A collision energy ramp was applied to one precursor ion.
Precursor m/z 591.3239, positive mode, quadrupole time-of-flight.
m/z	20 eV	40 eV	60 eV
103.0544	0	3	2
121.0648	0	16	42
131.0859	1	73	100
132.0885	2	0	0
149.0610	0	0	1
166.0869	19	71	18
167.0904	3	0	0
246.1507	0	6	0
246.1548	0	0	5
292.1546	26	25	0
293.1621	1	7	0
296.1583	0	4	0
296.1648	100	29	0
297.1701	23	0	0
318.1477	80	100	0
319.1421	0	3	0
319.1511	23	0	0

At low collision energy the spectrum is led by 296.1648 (C19H22NO2+); at high energy, 131.0859 (C10H11+) takes over.
- Name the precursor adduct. [2M+H]+
- Fragment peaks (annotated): 296.1648 C19H22NO2+; 166.0869 C9H12NO2+; 131.0859 C10H11+; 121.0648 C8H9O+
- Deduce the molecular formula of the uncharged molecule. C19H21NO2
- Can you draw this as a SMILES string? CC(C(=O)NC1CCCc2ccccc21)c1cccc(O)c1
